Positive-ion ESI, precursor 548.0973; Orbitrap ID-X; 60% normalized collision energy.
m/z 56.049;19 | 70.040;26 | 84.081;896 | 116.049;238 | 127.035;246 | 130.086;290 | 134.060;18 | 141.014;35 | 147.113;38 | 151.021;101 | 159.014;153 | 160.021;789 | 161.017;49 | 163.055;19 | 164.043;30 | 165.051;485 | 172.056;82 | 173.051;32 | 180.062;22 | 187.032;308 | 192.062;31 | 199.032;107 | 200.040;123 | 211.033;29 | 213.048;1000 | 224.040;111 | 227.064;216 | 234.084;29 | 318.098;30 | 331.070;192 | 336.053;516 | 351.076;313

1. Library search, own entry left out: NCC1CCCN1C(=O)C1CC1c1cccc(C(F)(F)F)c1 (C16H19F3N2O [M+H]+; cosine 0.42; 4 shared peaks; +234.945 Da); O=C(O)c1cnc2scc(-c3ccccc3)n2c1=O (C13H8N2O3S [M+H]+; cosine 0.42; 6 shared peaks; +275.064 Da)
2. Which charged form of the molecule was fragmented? [M+H]+
3. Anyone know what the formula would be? C23H20F2N5O5PS
4. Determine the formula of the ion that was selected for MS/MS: C23H21F2N5O5PS+
5. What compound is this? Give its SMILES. CC(c1nc(-c2ccc(C#N)cc2)cs1)C(Cn1cncn1)(OCOP(=O)(O)O)c1ccc(F)cc1F
6. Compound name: Fosravuconazole
